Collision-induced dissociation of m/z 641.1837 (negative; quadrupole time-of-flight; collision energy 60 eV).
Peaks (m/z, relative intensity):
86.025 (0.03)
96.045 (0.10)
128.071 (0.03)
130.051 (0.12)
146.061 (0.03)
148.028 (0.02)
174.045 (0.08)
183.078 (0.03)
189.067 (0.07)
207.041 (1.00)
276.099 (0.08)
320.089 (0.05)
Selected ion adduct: [2M-H]-. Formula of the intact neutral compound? C14H15N3O6. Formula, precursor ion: C28H29N6O12-. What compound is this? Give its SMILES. O1CCN(C(=O)CCc2nc(-c3ccco3)no2)C(C(=O)O)C1.
